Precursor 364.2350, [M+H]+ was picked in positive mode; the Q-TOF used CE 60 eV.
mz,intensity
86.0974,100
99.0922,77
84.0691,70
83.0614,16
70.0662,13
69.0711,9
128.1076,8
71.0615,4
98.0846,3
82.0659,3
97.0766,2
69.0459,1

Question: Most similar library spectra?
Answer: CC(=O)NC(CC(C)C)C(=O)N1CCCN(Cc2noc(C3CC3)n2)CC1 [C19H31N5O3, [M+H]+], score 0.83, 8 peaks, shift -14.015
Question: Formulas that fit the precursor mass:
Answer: C18H29N5O3 (+1.9 ppm), C15H33N5O3S (-7.4 ppm), C18H34FNO3S (+9.3 ppm); 20 CHNOPSFCl formulas within 10 ppm
Question: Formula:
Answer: C18H29N5O3
Question: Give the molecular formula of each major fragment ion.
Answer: 128.1076 C7H14NO+, 99.0922 C5H11N2+, 86.0974 C5H12N+, 84.0691 C4H8N2+, 83.0614 C4H7N2+, 71.0615 C3H7N2+, 70.0662 C4H8N+, 69.0711 C5H9+
Question: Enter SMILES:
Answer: CCC(C)C(NC(C)=O)C(=O)N1CCN(C)C(c2nc(C3CC3)no2)C1
